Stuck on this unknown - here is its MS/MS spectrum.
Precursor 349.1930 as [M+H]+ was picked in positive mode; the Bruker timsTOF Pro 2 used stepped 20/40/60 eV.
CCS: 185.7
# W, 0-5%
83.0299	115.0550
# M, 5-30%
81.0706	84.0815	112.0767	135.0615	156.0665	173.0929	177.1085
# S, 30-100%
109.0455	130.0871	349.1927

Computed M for [M+H]+: 349.1930 - 1.0073 = 348.1857
Accurate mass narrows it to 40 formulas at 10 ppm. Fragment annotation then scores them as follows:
C16H26F2N2O4 -1.0 ppm, 87%
C19H25FN2O3 +2.3 ppm, 100%
C13H26FN6O2P +5.3 ppm, 99%
C12H22F2N8O2 +6.7 ppm, 96%
C16H29FN2O3S -7.4 ppm, 87%
Result: C19H25FN2O3 (+2.3 ppm, RDBE 8). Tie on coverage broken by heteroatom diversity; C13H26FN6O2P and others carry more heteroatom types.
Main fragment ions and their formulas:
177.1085 C12H14F+, loss of C7H12N2O3
156.0665 C7H10NO3+, loss of C12H16FN
135.0615 C9H8F+, loss of C10H18N2O3
130.0871 C6H12NO2+, loss of C13H14FNO
112.0767 C6H10NO+, loss of C13H16FNO2
109.0455 C7H6F+, loss of C12H20N2O3; fluorobenzyl
84.0815 C5H10N+, loss of C14H16FNO3; tetrahydropyridinium (piperidine type)
Best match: 1-{[cyclopentyl(3-fluorophenyl)methyl]carbamoyl}piperidine-4-carboxylic acid (C19H25FN2O3), SMILES O=C(O)C1CCN(C(=O)NC(c2cccc(F)c2)C2CCCC2)CC1
